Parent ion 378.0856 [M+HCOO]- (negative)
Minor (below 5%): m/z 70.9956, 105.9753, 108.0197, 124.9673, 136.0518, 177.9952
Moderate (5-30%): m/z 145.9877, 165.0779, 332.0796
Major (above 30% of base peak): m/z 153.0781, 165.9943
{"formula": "C12H14F3N5OS", "precursor_ion": "C13H15F3N5O3S-", "smiles": "n1cc(NC(=O)NCCc2nc(C(F)(F)F)cs2)cn1CC", "name": "3-(1-ethyl-1H-pyrazol-4-yl)-1-{2-[4-(trifluoromethyl)-1,3-thiazol-2-yl]ethyl}urea", "instrument": "Bruker timsTOF Pro 2", "collision_energy": "stepped 20/40/60 eV", "ccs": "186.5"}
